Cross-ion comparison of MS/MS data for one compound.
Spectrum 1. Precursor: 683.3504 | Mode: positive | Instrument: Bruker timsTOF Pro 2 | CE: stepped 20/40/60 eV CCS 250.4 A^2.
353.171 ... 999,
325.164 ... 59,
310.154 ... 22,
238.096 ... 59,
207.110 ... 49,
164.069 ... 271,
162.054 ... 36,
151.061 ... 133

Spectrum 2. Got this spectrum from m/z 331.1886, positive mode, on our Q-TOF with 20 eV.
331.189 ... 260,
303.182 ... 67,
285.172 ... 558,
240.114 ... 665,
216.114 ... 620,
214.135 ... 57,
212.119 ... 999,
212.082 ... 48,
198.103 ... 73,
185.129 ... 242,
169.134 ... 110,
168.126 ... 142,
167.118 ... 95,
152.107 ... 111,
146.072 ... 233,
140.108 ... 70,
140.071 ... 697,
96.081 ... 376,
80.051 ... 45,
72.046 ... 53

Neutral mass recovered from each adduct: 330.1806 from 683.3504 as [2M+Na]+, 330.1813 from 331.1886 as [M+H]+.
1. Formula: C16H22N6O2
2. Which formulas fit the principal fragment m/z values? from the [M+H]+ precursor, 185.129 C9H17N2O2+, 168.126 C7H14N5+, 152.107 C9H14NO+, 140.071 C7H10NO2+, 96.081 C6H10N+
3. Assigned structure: CN(C)C(=O)CC1(O)CCCN(c2nnnn2-c2ccccc2)C1
4. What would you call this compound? 2-[3-hydroxy-1-(1-phenyl-1H-1,2,3,4-tetrazol-5-yl)piperidin-3-yl]-N,N-dimethylacetamide
